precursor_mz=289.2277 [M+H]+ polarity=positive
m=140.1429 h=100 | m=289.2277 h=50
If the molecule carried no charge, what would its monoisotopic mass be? 288.2202. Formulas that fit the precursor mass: C18H28N2O (+0.9 ppm), C15H29FN2O2 (-3.1 ppm), C16H33O2P (-4.8 ppm). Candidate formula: C18H28N2O. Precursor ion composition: C18H29N2O+. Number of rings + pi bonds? 6. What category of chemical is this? Organic acids and derivatives > Carboxylic acids and derivatives > Amino acids, peptides, and analogues. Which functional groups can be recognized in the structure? amide, tertiary amine, benzene ring, piperidine. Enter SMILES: C(CCC)N1CCCCC1C(=O)Nc1c(C)cccc1C. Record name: Levobupivacaine. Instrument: Orbitrap ID-X. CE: NCE 20.
